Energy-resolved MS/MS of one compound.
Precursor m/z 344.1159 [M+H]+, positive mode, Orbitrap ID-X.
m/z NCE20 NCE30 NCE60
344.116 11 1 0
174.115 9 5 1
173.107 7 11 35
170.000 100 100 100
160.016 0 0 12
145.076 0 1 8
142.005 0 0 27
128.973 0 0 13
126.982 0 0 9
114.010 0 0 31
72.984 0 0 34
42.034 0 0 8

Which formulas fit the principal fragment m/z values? 173.107 C11H13N2+; 170.000 C7H5ClNO2+; 142.005 C6H5ClNO+; 114.010 C5H5ClN+. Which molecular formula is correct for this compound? C18H18ClN3O2. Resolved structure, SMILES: COc1ncc(C(=O)N2CCN(C3CC3)c3ccccc32)cc1Cl.
